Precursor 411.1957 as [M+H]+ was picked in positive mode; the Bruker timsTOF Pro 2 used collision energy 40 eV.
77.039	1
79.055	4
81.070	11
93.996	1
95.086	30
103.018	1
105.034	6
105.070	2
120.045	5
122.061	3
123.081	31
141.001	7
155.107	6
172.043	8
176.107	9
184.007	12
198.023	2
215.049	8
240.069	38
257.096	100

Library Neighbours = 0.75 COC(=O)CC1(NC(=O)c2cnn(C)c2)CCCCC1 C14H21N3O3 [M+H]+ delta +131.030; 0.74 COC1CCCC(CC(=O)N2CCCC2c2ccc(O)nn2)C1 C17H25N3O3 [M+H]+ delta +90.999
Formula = C20H30N2O5S
Fragments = 240.069 C11H14NO3S+, 184.007 C7H6NO3S+, 123.081 C8H11O+, 95.086 C7H11+, 81.070 C6H9+
Smiles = COC(=O)CC1(NC(=O)c2ccc(S(=O)(=O)N(C)C(C)C)cc2)CCCCC1
